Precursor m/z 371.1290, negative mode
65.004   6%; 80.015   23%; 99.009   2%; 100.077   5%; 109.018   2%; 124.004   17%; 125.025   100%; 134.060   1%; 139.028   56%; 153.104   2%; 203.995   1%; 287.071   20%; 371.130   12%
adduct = [M-H]-
neutral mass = 372.1355
formula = C16H24N2O6S
precursor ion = C16H23N2O6S-
name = methyl 5-{[1-(3-methylbutanoyl)piperidin-4-yl]sulfamoyl}furan-3-carboxylate
smiles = C1CN(C(=O)CC(C)C)CCC1NS(=O)(=O)c1cc(C(=O)OC)co1
instrument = Bruker timsTOF Pro 2
collision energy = 40 eV
ccs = 196.5
